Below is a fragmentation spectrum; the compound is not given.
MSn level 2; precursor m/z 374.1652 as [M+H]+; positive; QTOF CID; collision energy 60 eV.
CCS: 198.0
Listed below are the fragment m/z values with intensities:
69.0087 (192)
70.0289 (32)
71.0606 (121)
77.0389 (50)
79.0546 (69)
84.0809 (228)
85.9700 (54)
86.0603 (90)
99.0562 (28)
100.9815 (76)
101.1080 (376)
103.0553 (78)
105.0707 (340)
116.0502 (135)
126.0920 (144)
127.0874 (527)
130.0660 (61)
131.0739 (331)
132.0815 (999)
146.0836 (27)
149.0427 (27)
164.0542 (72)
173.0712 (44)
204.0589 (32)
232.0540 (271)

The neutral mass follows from [M+H]+ as 374.1652 - 1.0073 = 373.1579 Da.
The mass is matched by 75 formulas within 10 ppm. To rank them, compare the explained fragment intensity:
C18H23N5O2S +1.8 ppm, 100%
C15H21F2N5O4 +4.7 ppm, 97%
C13H18F3N9O -1.9 ppm, 95%
C23H20FN3O -3.0 ppm, 95%
C16H28N3O3PS -2.6 ppm, 94%
Fragment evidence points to C18H23N5O2S; deviation +1.8 ppm, 10 rings plus double bonds.
Candidate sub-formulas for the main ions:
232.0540 C11H10N3OS+, loss of C7H14N2O
127.0874 C6H11N2O+, loss of C12H13N3OS
105.0707 C8H9+, loss of C10H15N5O2S
101.1080 C5H13N2+, loss of C13H11N3O2S
84.0809 C5H10N+, loss of C13H14N4O2S
Portions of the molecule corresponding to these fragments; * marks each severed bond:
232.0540 *C(=O)Nc1nnc(-c2cc(C)cc(C)c2)s1
105.0707 *c1cc(C)cc(C)c1
101.1080 *N1CCN(*)C(C)C1
The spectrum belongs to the C18H23N5O2S compound CC(=O)N1CCN(C(=O)Nc2nnc(-c3cc(C)cc(C)c3)s2)C(C)C1.
